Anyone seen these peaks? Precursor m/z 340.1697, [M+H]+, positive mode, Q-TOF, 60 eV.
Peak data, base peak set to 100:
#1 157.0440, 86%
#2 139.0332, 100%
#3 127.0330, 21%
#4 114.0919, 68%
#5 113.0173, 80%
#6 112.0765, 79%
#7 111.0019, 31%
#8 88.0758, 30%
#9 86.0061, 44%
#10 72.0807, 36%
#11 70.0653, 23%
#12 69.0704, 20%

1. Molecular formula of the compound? C16H25N3O3S
2. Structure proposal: CN1CCOC(CN(C(=O)COC2CCCC2)c2nccs2)C1
3. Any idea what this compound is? 2-(cyclopentyloxy)-N-[(4-methylmorpholin-2-yl)methyl]-N-(1,3-thiazol-2-yl)acetamide
